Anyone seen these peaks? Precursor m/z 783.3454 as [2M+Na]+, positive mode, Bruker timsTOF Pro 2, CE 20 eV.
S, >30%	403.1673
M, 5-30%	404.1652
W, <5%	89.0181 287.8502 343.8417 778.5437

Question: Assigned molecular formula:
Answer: C17H22F2N6O2
Question: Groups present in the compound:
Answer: amide; piperidine; pyrazole
Question: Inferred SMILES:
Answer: Cn1cc(C(=O)NCC2CCN(C(=O)c3ccnn3CC(F)F)CC2)cn1
